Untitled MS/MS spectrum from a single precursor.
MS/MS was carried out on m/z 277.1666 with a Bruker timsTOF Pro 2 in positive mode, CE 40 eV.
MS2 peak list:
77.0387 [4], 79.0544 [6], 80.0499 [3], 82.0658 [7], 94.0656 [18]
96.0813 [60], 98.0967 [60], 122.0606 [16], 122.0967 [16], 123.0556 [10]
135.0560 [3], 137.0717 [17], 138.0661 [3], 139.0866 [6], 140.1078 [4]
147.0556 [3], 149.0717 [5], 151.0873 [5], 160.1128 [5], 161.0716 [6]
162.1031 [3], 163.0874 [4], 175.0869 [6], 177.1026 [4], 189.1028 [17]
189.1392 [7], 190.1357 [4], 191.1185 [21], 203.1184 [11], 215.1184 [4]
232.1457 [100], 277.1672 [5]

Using [M+H]+, the arithmetic 277.1666 - 1.0073 gives 276.1593 Da for M.
Mass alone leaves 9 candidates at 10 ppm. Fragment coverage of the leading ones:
C11H21FN4O3 -1.6 ppm, 65%
C14H20N4O2 +2.5 ppm, 100%
C12H25N2O3P -3.5 ppm, 65%
C9H21ClN8 +5.6 ppm, 68%
C11H24N4O2S -9.7 ppm, 41%
In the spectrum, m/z 232.1457 is attributed to C13H18N3O+ from C14H20N4O2, which C9H21ClN8 cannot reproduce.
The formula C14H20N4O2 best accounts for the observed fragments, at +2.5 ppm and RDBE 7.
Main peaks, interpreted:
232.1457 C13H18N3O+, loss of formamide (or NH3 + CO) (CH3NO)
191.1185 C11H15N2O+, loss of C3H6N2O
98.0967 C6H12N+, loss of C8H9N3O2
96.0813 C6H10N+, loss of C8H11N3O2
94.0656 C6H8N+, loss of C8H13N3O2
Likely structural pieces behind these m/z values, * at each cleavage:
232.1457 *c1cc(NCC2CCN(C(C)=O)CC2)ccn1
98.0967 *CC1CCN(*)CC1
96.0813 *CC1CCN(*)CC1
94.0656 *CC1CCN(*)CC1
Compound: CC(=O)N1CCC(CNc2ccnc(C(N)=O)c2)CC1; Formula: C14H20N4O2
